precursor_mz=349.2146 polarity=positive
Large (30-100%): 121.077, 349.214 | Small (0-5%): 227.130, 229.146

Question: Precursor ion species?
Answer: [M+H]+
Question: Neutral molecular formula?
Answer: C20H24N6
Question: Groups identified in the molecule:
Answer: tertiary amine; benzene ring; piperidine; pyrazole
Question: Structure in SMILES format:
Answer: c1ccc(-c2n[nH]c(C3CCN(Cc4cnn5c4CCC5)CC3)n2)cc1
Question: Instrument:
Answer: Bruker timsTOF Pro 2
Question: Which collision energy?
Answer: 20 eV
Question: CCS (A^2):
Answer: 184.5
